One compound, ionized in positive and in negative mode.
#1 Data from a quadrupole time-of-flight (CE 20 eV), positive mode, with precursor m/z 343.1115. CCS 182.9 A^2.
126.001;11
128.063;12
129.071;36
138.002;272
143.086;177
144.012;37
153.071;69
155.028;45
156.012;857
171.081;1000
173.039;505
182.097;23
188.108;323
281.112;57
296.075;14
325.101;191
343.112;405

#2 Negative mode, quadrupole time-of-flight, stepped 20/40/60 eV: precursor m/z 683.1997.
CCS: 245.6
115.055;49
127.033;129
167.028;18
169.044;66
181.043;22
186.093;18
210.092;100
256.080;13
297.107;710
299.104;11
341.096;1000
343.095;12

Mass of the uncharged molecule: 342.1042 from 343.1115 as [M+H]+; 342.1035 from 683.1997 as [2M-H]-.
formula: C18H18N2O3S
fragments: from the [2M-H]- precursor, 341.096 C18H17N2O3S-; 297.107 C17H17N2OS-; 169.044 C7H9N2OS-; 127.033 C5H7N2S-; 115.055 C9H7-
smiles: O=C(O)c1csc(CCNC(=O)C2CC23CCc2ccccc23)n1
